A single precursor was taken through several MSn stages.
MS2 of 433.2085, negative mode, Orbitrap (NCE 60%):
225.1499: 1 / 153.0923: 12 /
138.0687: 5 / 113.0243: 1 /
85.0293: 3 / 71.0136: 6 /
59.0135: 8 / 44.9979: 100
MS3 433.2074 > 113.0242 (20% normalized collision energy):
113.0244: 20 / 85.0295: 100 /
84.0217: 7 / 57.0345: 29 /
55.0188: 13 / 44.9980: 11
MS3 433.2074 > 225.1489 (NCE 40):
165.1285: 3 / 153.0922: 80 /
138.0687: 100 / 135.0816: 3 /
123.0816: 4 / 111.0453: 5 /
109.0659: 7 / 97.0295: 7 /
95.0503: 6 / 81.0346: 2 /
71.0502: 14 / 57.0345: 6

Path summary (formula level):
C20H33O10- -(C15H28O7)-> C5H5O3-
C20H33O10- -(C7H12O7)-> C13H21O3-
Q: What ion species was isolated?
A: [M+HCOO]-
Q: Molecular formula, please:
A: C19H32O8
Q: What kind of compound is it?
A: Fatty acyl glycosides
Q: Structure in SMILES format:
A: C1(=O)CC(C)C(O)(C=CC(C)OC2OC(CO)C(O)C(O)C2O)C(C)(C)C1
Q: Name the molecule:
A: Dihydroroseoside
